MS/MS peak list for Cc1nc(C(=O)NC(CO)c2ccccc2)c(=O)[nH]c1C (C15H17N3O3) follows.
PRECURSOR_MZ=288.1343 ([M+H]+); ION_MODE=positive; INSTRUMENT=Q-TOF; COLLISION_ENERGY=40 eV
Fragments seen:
[77.039, 0.05] [82.029, 0.06] [95.061, 0.10] [103.055, 0.40] [120.082, 0.07]
[121.065, 0.05] [123.056, 1.00] [150.067, 0.05] [151.051, 0.48]
Ion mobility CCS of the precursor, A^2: 168.9
